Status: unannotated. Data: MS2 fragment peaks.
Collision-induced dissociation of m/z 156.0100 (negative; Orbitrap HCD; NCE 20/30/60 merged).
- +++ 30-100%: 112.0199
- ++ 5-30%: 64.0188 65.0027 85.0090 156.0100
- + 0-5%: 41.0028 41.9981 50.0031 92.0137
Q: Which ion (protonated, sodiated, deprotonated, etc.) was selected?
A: [M-H]-
Q: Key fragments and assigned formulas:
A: 112.0199 C5H3FNO-; 64.0188 C4H2N-; 41.9981 CNO-
Q: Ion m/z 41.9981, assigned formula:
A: CNO-
Q: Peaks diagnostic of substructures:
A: 41.9981 = cyanate
Q: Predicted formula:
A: C6H4FNO3
Q: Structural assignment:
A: O=C(O)c1cc(F)c[nH]c1=O
Q: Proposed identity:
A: 5-FLUORO-2-HYDROXYNICOTINIC ACID
